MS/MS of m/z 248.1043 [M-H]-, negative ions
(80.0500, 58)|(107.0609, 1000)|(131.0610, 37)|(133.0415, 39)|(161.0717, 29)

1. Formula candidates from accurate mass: C12H15N3O3 (+0.9 ppm), C10H17F2N3S (+1.8 ppm), C7H16ClN7O (+4.4 ppm), C12H15F4N (-10.0 ppm); 10 CHNOPSFCl formulas within 10 ppm
2. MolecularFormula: C12H15N3O3
3. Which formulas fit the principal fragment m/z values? 133.0415 C7H5N2O-, 131.0610 C8H7N2-, 107.0609 C6H7N2-, 80.0500 C5H6N-
4. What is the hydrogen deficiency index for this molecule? 7
5. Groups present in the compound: carboxylic acid; amide; secondary amine; pyridine; pyrrolidine
6. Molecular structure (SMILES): Cc1cncc(NC(=O)C2CCC(C(=O)O)N2)c1
7. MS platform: Bruker timsTOF Pro 2
8. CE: 60 eV
9. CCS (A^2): 169.4
